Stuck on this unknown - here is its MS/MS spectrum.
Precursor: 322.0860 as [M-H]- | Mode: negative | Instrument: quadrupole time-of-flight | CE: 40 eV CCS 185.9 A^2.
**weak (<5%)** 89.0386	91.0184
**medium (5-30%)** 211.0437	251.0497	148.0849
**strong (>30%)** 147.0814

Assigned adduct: [M-H]-. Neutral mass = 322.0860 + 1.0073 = 323.0933 Da.
Accurate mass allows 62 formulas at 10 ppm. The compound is C14H17N3O4S (-2.2 ppm, 8 rings plus double bonds).
Fragment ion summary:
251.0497 C11H11N2O3S-, loss of C3H5NO
211.0437 C10H11O3S-, loss of C4H5N3O
147.0814 C10H11O-, loss of C4H5N3O3S
89.0386 C7H5-, loss of C7H11N3O4S
For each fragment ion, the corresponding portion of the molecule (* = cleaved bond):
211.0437 *S(=O)(=O)c1cccc2c1OC(C)(C)C2
147.0814 *c1cccc2c1OC(C)(C)C2
Taken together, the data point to c12cccc(S(=O)(=O)Nc3noc(CC)n3)c1OC(C)(C)C2 (C14H17N3O4S).
